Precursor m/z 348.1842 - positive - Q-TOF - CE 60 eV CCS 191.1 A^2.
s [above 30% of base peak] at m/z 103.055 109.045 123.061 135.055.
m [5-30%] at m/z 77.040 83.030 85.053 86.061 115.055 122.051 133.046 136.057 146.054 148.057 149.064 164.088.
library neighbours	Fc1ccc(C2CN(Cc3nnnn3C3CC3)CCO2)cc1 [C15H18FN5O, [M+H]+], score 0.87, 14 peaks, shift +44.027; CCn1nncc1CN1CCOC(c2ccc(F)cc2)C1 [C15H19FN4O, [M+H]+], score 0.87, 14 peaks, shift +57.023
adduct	[M+H]+
formula	C17H22FN5O2
fragments	164.088 C10H11FN+, 149.064 C9H8FN+, 148.057 C9H7FN+, 146.054 C10H7F+, 136.057 C8H7FN+, 123.061 C8H8F+, 109.045 C7H6F+, 86.061 C4H8NO+
diagnostic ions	109.045 = fluorobenzyl
smiles	C(C(=O)N1CCOC(c2ccc(F)cc2)C1)n1nnnc1C(C)(C)C
